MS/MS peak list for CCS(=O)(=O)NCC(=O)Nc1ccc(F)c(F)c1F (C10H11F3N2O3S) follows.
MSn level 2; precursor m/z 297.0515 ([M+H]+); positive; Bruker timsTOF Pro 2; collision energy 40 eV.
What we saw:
73.0469   38
101.0193   69
122.0270   621 C3H8NO2S+
122.0314   98
124.0262   92
125.0286   55
128.0314   225
147.0354   45
148.0384   999
158.0234   77
158.0263   31
160.0356   41 C7H5F3N+
160.0431   79
166.0230   64
248.9909   21 C8H4F3N2O2S+
250.9692   31
265.0267   52
281.0520   28
CCS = 159.5
